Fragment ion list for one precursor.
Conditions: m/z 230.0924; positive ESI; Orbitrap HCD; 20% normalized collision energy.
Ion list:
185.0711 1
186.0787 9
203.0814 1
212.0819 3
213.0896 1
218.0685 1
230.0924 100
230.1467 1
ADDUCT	[M+H]+
NEUTRAL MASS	229.0851
PRECURSOR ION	C12H12N3O2+
FORMULA	C12H11N3O2
RDBE	9
CLASS	Organoheterocyclic compounds > Pyridines and derivatives
SMILES	n1ccccc1-c1cc(OC)cc(C=NO)n1
NAME	(E)-4-Methoxy(2,2'-bipyridine)-6-carboxaldehyde oxime
MAIN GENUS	Streptomyces
